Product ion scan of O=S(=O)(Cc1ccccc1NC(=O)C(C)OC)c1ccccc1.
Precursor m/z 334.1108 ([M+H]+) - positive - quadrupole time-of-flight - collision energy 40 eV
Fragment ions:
91.055 (23), 106.066 (97), 115.055 (7), 117.058 (13), 118.066 (21), 132.045 (11), 132.082 (100), 142.066 (25), 160.076 (36), 192.103 (4)
Collision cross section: 171.6
